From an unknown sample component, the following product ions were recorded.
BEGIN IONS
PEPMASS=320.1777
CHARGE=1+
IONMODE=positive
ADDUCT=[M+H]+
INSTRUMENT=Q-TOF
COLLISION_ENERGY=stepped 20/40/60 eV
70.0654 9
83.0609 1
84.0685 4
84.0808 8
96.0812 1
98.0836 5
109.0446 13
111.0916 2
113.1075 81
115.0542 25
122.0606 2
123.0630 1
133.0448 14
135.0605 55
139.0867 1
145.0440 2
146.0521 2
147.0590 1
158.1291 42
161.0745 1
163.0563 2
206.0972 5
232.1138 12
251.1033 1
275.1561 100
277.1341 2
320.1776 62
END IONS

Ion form [M+H]+; neutral M computed as 320.1777 - 1.0073 = 319.1704.
Considering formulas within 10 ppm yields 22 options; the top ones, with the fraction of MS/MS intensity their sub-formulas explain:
C8H24F2N7O2P +2.2 ppm, 93%
C17H22FN3O2 +2.6 ppm, 99%
C20H21N3O +6.1 ppm, 76%
C10H19F2N9O +7.4 ppm, 88%
Formula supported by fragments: C17H22FN3O2, +2.6 ppm, RDBE 8.
Assigned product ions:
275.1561 C16H20FN2O+, loss of formamide (or NH3 + CO) (CH3NO)
158.1291 C7H16N3O+, loss of C10H7FO
135.0605 C9H8F+, loss of C8H15N3O2
133.0448 C9H6F+, loss of C8H17N3O2
115.0542 C9H7+, loss of C8H16FN3O2
113.1075 C6H13N2+, loss of C11H10FNO2
109.0446 C7H6F+, loss of C10H17N3O2; fluorobenzyl
Substructures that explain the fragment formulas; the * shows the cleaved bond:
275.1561 *C(C)N1CCN(C(=O)CC=Cc2cccc(F)c2)CC1
158.1291 *N1CCN(C(C)C(N)=O)CC1
135.0605 *CC=Cc1cccc(F)c1
133.0448 *CC=Cc1cccc(F)c1
Hence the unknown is CC(C(N)=O)N1CCN(C(=O)CC=Cc2cccc(F)c2)CC1, corresponding to C17H22FN3O2.
